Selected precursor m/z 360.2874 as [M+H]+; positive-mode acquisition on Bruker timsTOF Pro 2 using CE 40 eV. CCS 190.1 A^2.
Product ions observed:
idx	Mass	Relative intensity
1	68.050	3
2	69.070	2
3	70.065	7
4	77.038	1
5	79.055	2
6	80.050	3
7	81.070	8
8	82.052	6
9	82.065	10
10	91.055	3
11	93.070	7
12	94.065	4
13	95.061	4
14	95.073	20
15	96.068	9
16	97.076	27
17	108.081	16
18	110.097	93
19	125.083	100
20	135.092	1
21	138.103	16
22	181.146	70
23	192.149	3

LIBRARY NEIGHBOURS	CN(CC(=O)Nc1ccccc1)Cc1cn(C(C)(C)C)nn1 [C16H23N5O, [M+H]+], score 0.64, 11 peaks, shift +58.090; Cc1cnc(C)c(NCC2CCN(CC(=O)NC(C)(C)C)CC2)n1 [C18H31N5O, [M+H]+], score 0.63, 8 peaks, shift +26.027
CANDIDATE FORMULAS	C19H33N7 (+1.1 ppm), C16H34FN7O (-2.1 ppm), C19H38FN3S (+8.6 ppm); 9 CHNOPSFCl formulas within 10 ppm
FORMULA	C19H33N7
FRAGMENTS	181.146 C9H17N4+; 138.103 C7H12N3+; 125.083 C5H9N4+; 110.097 C7H12N+; 108.081 C7H10N+; 97.076 C5H9N2+; 95.073 C6H9N+; 82.065 C5H8N+
GROUPS	tertiary amine; piperidine; imidazole
SMILES	CN(Cc1cn(C(C)(C)C)nn1)CC1CCCN(C)C1c1cncn1C
